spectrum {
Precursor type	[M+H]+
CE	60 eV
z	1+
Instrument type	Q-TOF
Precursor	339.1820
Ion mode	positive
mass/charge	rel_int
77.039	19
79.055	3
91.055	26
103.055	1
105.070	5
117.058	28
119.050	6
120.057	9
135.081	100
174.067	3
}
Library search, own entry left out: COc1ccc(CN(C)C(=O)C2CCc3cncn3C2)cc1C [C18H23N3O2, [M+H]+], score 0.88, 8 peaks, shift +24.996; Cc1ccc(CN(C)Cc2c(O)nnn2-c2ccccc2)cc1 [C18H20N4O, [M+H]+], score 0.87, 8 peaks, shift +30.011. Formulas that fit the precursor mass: C16H31FO2S2 (-0.7 ppm), C19H22N4O2 (+1.3 ppm), C14H25F3N4S (-1.4 ppm); 39 CHNOPSFCl formulas within 10 ppm. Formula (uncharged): C19H22N4O2. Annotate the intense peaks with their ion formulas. 174.067 C9H8N3O+; 135.081 C9H11O+; 119.050 C8H7O+; 105.070 C8H9+; 91.055 C7H7+; 77.039 C6H5+. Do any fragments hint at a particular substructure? 91.055 = benzyl/tropylium, 77.039 = phenyl. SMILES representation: COc1ccc(CN(C)Cc2c(O)nnn2-c2ccccc2)cc1C. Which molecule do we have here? 5-({[(4-methoxy-3-methylphenyl)methyl](methyl)amino}methyl)-1-phenyl-1H-1,2,3-triazol-4-ol.
